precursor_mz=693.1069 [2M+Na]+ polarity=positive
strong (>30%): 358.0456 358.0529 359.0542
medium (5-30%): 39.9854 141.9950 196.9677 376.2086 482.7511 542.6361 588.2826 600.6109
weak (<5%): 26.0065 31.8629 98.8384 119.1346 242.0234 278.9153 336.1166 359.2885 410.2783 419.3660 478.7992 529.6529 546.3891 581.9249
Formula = C16H15Cl2N3O
Precursor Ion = C32H30Cl4N6NaO2+
Rdbe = 10
Smiles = O=C(CCc1ncccn1)N1CCc2c(Cl)cc(Cl)cc2C1
Instrument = Bruker timsTOF Pro 2
Collision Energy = 60 eV
Ccs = 237.7
